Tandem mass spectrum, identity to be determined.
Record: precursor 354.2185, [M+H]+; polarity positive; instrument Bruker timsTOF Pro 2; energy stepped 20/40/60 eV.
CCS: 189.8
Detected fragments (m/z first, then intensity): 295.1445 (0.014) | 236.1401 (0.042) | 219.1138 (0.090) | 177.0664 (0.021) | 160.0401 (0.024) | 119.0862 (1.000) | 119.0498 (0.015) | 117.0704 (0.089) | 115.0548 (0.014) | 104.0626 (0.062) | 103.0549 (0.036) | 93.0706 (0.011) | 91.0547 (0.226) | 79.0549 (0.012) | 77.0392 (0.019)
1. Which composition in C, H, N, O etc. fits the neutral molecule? C21H27N3O2
2. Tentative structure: CCCNC(=O)c1cccc(CNC(=O)NCc2ccc(CC)cc2)c1
